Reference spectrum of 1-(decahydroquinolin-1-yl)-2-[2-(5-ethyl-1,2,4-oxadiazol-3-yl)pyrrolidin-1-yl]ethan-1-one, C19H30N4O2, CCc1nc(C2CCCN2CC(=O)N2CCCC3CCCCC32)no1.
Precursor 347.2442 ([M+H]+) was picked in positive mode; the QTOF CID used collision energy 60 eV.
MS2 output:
70.0652   71 = C4H8N+
79.0543   6 = C6H7+
80.0491   7 = C5H6N+
82.0652   100 = C5H8N+
84.0807   23 = C5H10N+
95.0605   8 = C5H7N2+
95.0858   12 = C7H11+
124.0874   17 = C6H10N3+
138.1282   16 = C9H16N+
152.1440   7 = C10H18N+
180.1133   18 = C9H14N3O+
Collision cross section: 187.4
